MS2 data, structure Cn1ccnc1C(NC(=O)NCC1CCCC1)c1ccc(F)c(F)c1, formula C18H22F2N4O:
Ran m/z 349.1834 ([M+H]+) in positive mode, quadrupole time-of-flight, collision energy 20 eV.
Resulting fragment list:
207.0734=100% C11H9F2N2+
224.1002=28% C11H12F2N3+
250.0793=72% C12H10F2N3O+
349.1836=7% C18H23F2N4O+
